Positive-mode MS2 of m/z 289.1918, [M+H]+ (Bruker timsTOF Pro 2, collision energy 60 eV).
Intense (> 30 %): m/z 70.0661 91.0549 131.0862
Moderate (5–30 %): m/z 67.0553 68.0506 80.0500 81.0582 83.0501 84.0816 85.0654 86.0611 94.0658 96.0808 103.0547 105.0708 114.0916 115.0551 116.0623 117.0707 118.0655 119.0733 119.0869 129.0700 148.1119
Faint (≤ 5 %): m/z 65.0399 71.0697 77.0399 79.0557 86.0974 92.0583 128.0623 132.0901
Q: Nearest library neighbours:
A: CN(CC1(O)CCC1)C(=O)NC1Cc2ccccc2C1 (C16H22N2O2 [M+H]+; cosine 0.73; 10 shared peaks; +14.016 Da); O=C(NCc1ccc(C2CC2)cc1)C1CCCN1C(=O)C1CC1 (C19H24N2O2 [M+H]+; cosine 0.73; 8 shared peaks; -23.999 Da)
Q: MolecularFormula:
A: C17H24N2O2
Q: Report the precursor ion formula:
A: C17H25N2O2+
Q: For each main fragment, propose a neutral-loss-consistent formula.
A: 131.0862 C10H11+; 91.0549 C7H7+; 70.0661 C4H8N+
Q: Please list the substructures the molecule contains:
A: amide, secondary amine, benzene ring
Q: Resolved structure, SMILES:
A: CC1c2ccccc2CCN1C(=O)CNCC1CCCO1
